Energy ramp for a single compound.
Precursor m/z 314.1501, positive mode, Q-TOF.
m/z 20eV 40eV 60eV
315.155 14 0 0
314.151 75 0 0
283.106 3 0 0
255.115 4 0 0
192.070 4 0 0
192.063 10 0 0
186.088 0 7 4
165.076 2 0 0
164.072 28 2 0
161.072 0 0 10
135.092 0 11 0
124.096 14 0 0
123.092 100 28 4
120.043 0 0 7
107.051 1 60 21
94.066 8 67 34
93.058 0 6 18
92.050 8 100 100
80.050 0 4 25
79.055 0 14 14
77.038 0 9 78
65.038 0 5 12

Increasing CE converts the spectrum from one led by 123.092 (C7H11N2+) to one led by 92.050 (C6H6N+).
1. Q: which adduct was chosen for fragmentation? [M+H]+
2. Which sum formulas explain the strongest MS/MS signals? 164.072 C9H10NO2+; 135.092 C8H11N2+; 123.092 C7H11N2+; 107.051 C7H7O+; 94.066 C6H8N+; 93.058 C6H7N+; 92.050 C6H6N+; 80.050 C5H6N+
3. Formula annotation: C17H19N3O3
4. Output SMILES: CN(Cc1cccnc1)C(=O)CNC(=O)COc1ccccc1
